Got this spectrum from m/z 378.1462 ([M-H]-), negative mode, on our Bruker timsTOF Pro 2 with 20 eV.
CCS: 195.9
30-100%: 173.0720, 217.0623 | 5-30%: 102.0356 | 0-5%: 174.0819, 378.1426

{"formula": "C21H21N3O4", "name": "[(2-ethylphenyl)carbamoyl]methyl 3-ethyl-4-oxo-3,4-dihydrophthalazine-1-carboxylate", "smiles": "CCc1ccccc1NC(=O)COC(=O)c1nn(CC)c(=O)c2ccccc12"}
